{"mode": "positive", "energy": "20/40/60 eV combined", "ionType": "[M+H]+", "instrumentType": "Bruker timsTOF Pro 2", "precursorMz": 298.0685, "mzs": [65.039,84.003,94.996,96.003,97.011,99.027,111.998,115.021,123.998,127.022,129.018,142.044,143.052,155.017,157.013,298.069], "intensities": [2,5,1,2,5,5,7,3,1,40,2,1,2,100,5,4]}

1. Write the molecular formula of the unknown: C12H15N3O2S2
2. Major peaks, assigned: 155.017 C7H7O2S+, 127.022 C6H7OS+, 84.003 C4H4S+
3. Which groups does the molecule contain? ester, methoxy, thioether, thiophene
4. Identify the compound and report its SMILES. CCn1c(C)nnc1SCc1ccc(C(=O)OC)s1
